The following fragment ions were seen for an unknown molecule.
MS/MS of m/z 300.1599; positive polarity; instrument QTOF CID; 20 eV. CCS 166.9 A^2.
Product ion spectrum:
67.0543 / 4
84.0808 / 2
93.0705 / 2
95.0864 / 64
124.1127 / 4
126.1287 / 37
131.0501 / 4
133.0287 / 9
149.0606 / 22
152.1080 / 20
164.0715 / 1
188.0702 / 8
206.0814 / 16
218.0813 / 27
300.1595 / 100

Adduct [M+H]+ -> M = 300.1599 - 1.0073 = 299.1526 Da
With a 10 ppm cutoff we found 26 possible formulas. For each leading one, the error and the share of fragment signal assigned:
C18H21NO3 +1.6 ppm, 100%
C13H22ClN5O +4.5 ppm, 98%
C12H22N5O2P +5.1 ppm, 100%
C11H18FN7O2 +6.8 ppm, 100%
Coverage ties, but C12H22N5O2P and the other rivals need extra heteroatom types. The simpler C18H21NO3 is right (+1.6 ppm; RDBE 9).
Peak-by-peak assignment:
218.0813 C12H12NO3+, loss of C6H10
206.0814 C11H12NO3+, loss of C7H10
152.1080 C9H14NO+, loss of C9H8O2
149.0606 C9H9O2+, loss of C9H13NO
133.0287 C8H5O2+, loss of C10H17NO
126.1287 C8H16N+, loss of C10H6O3
95.0864 C7H11+, loss of C11H11NO3
All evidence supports C18H21NO3 with the connectivity CN(C(=O)CC1OC(=O)c2ccccc21)C(C1CC1)C1CC1.
